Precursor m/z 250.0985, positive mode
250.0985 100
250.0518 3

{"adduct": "[M+H]+", "candidate_formulas": "C12H12FN3O2 (-0.5 ppm), C9H16ClF4N (+1.9 ppm), C13H16NO2P (-2.6 ppm), C15H11N3O (+4.1 ppm); 8 CHNOPSFCl formulas within 5 ppm", "formula": "C12H12FN3O2", "precursor_ion": "C12H13FN3O2+", "instrument": "Orbitrap ID-X", "collision_energy": "20% (normalized)"}
